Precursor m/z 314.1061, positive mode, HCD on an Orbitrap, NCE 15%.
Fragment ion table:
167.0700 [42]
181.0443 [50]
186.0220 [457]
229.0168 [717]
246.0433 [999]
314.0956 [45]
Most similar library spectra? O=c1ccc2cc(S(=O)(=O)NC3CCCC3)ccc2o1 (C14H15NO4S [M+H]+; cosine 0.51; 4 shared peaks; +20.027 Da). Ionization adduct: [M+H]+. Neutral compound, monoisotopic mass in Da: 313.0984. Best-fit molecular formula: C14H19NO5S. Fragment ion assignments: 246.0433 C9H12NO5S+, 229.0168 C9H9O5S+, 186.0220 C7H8NO3S+, 167.0700 C9H11O3+. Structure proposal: c1cc(S(=O)(=O)NC2CCCC2)ccc1OCC(=O)OC.
